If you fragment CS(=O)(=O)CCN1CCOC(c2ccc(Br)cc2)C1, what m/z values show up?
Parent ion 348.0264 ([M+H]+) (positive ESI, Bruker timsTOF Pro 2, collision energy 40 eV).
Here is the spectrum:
strong (> 30 %): 209.992 222.999 241.011 254.018
medium (5–30 %): 130.066 131.074 144.082 145.088 158.098 174.092 196.984 207.976 224.008 236.007 238.024 250.023 268.033 302.993 304.001 348.028
CCS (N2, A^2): 174.1
